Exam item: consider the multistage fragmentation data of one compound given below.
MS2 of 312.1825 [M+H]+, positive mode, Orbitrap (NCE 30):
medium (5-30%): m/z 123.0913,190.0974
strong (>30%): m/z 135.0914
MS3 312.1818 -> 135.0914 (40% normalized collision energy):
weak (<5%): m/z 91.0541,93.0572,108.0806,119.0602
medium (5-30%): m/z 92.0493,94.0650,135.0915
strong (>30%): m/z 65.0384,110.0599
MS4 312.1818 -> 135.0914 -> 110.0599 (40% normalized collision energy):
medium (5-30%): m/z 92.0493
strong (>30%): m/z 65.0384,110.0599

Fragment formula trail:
C17H22N5O+ -(C9H11N3O)-> C8H11N2+
- Which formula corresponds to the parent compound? C17H21N5O
- Which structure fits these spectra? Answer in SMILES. CN(C)c1ncccc1CNC(=O)c1ncnc2c1CCCC2
